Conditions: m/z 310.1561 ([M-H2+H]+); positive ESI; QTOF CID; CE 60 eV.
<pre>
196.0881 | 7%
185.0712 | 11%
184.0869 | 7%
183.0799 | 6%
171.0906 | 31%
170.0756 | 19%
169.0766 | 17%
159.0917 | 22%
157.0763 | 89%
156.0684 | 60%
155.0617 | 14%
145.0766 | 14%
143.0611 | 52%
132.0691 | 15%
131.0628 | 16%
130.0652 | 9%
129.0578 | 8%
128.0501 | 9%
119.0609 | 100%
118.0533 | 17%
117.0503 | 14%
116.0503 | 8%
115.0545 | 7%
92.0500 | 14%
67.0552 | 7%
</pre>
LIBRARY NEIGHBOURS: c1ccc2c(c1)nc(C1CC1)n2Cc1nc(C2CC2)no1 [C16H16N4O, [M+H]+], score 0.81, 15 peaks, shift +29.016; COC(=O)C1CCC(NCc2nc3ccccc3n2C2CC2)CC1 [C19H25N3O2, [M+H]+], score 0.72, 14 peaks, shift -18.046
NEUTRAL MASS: 311.1634
CANDIDATE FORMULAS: C13H24F3N3S (+0.5 ppm), C18H21N3O2 (+3.5 ppm), C10H25N5O4S (+5.6 ppm), C23H21N (-9.4 ppm), C11H26FN5S2 (+10.0 ppm); 26 CHNOPSFCl formulas within 10 ppm
FORMULA: C18H21N3O2
PRECURSOR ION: C18H20N3O2+
FRAGMENTS: 171.0906 C11H11N2+; 169.0766 C11H9N2+; 159.0917 C10H11N2+; 157.0763 C10H9N2+; 156.0684 C10H8N2+; 143.0611 C9H7N2+; 119.0609 C7H7N2+; 118.0533 C7H6N2+
SMILES: CC(O)(C(=O)N1CC=C(c2ccnc3[nH]ccc23)CC1)C1CC1
